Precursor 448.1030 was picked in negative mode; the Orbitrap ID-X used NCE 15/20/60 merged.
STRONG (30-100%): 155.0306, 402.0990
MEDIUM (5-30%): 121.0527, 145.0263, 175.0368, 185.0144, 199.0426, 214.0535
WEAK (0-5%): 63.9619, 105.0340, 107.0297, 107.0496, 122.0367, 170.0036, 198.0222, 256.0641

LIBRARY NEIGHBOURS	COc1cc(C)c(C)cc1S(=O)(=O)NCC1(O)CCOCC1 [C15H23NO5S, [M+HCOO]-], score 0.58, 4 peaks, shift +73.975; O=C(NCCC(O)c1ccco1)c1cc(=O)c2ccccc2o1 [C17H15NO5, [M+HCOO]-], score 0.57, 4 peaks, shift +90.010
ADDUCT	[M+HCOO]-
CANDIDATE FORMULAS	C15H21N3O8S (-0.3 ppm), C14H27FNO5PS2 (-1.1 ppm), C18H20F3NO4S (-4.3 ppm), C14H26ClNO8S (-4.9 ppm), C17H21ClF2N3O2P (+5.0 ppm); 86 CHNOPSFCl formulas within 5 ppm
FORMULA	C18H20F3NO4S
PRECURSOR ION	C19H21F3NO6S-
NEUTRAL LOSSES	CH2O2 (formic acid from the adduct) to 402.0990
SMILES	CCOc1ccc(S(=O)(=O)NCC(O)c2ccc(C(F)(F)F)cc2)cc1C
